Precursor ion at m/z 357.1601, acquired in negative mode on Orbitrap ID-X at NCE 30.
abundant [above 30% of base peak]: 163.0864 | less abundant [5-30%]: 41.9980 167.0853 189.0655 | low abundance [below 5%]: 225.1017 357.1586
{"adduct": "[M-H]-", "formula": "C23H22N2O2", "fragments": "189.0655 C10H9N2O2-; 167.0853 C13H11-; 163.0864 C9H11N2O-", "diagnostic_ions": "41.9980 = cyanate", "class": "Benzene and substituted derivatives / Diphenylmethanes", "groups": "amide, benzene ring", "name": "N'-(2,2-diphenylacetyl)-3-phenylpropanehydrazide", "smiles": "O=C(CCc1ccccc1)NNC(=O)C(c1ccccc1)c1ccccc1"}
